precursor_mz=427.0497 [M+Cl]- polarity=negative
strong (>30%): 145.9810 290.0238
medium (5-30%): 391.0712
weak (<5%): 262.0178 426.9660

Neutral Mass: 392.0800
Formula: C16H14ClFN6O3
Fragments: 391.0712 C16H13ClFN6O3-; 145.9810 C5H2ClFNO-
Smiles: NC(CC(=O)O)Cn1nnc(-c2ccc(Oc3ncc(Cl)cc3F)cc2)n1
Instrument: Orbitrap ID-X
Collision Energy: stepped or merged NCE 15/20/60
